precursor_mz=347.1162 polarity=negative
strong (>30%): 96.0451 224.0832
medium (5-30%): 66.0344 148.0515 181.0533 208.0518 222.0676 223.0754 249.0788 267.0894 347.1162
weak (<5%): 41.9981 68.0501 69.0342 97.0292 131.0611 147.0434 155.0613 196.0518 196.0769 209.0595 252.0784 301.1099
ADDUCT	[M-H]-
FORMULA	C19H16N4O3
PRECURSOR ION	C19H15N4O3-
FRAGMENTS	249.0788 C14H9N4O-, 224.0832 C13H10N3O-, 96.0451 C5H6NO-
SMILES	Cc1nn(-c2ccccc2)c2[nH]cc(C(=O)NCc3ccco3)c(=O)c12
INSTRUMENT	Orbitrap ID-X
COLLISION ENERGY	NCE 60
